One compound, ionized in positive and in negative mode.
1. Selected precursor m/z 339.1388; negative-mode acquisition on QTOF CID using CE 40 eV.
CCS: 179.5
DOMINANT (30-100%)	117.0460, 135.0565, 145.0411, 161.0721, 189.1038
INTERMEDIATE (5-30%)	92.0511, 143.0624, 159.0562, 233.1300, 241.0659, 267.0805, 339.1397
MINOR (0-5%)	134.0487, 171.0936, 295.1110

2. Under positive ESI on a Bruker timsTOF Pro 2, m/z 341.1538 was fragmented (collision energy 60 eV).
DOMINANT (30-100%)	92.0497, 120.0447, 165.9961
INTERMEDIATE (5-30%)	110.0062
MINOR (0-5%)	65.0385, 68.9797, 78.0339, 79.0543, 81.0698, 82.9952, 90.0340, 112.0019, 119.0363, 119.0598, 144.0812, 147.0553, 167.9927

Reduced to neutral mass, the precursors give 340.1461 from 339.1388 as [M-H]-, 340.1465 from 341.1538 as [M+H]+.
1. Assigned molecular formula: C16H24N2O4S
2. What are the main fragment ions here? from the [M-H]- precursor, 189.1038 C11H13N2O-, 161.0721 C9H9N2O-, 145.0411 C8H5N2O-, 135.0565 C7H7N2O-, 117.0460 C7H5N2-
3. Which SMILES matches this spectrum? c1ccc(C(=O)NC2CC(O)C2(C)C)c(NS(=O)(=O)CCC)c1
4. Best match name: N-(3-hydroxy-2,2-dimethylcyclobutyl)-2-(propane-1-sulfonamido)benzamide
